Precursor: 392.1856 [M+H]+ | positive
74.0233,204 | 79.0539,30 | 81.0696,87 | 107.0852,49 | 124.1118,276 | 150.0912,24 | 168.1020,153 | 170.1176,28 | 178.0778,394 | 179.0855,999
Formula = C24H25NO4
Fragments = 179.0855 C14H11+, 178.0778 C14H10+, 168.1020 C9H14NO2+, 124.1118 C8H14N+, 74.0233 C2H4NO2+
Smiles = c1cccc2c1-c1ccccc1C2COC(=O)N1C(C(=O)O)CC2CCCCC21
Instrument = Orbitrap ID-X
Collision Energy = NCE 60
